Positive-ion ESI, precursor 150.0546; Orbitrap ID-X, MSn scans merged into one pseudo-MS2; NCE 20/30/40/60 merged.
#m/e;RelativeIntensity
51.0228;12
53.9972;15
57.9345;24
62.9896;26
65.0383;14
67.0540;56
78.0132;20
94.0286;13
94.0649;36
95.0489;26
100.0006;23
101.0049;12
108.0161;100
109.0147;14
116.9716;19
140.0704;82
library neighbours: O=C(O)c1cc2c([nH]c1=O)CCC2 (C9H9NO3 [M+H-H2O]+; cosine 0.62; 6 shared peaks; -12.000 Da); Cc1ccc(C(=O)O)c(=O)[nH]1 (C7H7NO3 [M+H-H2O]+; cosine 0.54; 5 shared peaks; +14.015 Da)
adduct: [M+H-H2O]+
candidate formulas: C6H11F2NS (-0.8 ppm), C8H9NO3 (-2.1 ppm)
formula: C8H9NO3
precursor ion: C8H8NO2+
groups: carboxylic acid; pyridine
smiles: CCc1c[nH]c(=O)c(C(=O)O)c1
